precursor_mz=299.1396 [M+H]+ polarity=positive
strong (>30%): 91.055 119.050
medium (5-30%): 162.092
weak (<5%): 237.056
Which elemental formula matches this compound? C17H18N2O3. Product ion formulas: 162.092 C10H12NO+, 119.050 C8H7O+, 91.055 C7H7+. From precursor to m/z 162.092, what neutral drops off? C7H7NO2. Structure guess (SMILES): c1(OCc2cccc(C(=O)N(C)C)c2)ccccc1C(N)=O. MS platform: Bruker timsTOF Pro 2. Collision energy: 40 eV. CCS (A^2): 162.7.
